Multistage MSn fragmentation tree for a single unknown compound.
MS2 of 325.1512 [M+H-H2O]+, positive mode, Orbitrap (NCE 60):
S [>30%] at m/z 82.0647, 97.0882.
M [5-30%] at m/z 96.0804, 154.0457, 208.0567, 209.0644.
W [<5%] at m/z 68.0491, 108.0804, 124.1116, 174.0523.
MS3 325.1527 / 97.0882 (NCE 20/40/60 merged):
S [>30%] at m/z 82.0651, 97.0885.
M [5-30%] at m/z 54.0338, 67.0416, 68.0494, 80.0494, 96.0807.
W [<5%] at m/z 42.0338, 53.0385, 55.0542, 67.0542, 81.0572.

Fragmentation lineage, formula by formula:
C17H20F3N2O+, minus C11H9F3NO gives C6H11N+
Question: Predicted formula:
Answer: C17H21F3N2O2
Question: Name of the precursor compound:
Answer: 3-(3-hydroxy-3-methylpiperidin-1-yl)-1-[2-(trifluoromethyl)phenyl]pyrrolidin-2-one
Question: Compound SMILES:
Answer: CC1(O)CCCN(C2CCN(c3ccccc3C(F)(F)F)C2=O)C1
